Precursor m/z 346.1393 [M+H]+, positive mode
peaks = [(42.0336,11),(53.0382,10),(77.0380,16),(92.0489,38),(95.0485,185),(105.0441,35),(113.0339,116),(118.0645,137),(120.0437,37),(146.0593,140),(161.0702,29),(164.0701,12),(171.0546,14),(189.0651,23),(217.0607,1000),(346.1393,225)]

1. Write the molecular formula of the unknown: C17H19N3O5
2. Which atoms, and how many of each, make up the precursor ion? C17H20N3O5+
3. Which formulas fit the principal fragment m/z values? 217.0607 C11H9N2O3+, 146.0593 C9H8NO+, 95.0485 C6H7O+
4. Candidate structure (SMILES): CC1(c2cccc(C(=O)N3CC4COCC(C3)O4)c2)NC(=O)NC1=O
5. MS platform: Orbitrap ID-X
6. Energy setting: NCE 20/30/60 merged
